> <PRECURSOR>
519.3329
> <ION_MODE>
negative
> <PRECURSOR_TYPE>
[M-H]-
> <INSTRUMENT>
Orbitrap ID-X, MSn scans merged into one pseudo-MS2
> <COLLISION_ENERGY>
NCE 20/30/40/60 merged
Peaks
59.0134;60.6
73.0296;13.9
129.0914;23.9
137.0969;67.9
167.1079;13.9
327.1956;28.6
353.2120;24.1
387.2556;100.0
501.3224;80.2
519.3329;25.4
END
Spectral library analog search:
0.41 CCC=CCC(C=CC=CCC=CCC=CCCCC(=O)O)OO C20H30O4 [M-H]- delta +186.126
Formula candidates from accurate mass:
C30H48O7 (+0.3 ppm), C28H50F2O4S (+0.7 ppm), C23H48N6O5S (-1.0 ppm), C29H46F2N4S (-1.8 ppm), C24H50ClN6O2P (-3.8 ppm); 51 CHNOPSFCl formulas within 5 ppm
Neutral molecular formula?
C30H48O7
Peak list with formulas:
501.3224 C30H45O6-, 387.2556 C24H35O4-, 353.2120 C23H29O3-, 327.1956 C21H27O3-, 167.1079 C10H15O2-, 137.0969 C9H13O-, 73.0296 C3H5O2-, 59.0134 C2H3O2-
Precursor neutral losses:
H2O (water) to 501.3224
State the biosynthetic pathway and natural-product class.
Terpenoids; Triterpenoids; Cucurbitane triterpenoids
Substructures:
ketone; alcohol; steroid-type tetracycle
Propose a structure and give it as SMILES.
CC(C)(O)CCC(=O)C(C)(O)C1C(O)CC2(C)C3CC=C4C(CC(O)C(O)C4(C)C)C3(C)C(=O)CC12C
Name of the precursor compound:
Cucurbitacin IIb
Most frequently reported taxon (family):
Cucurbitaceae
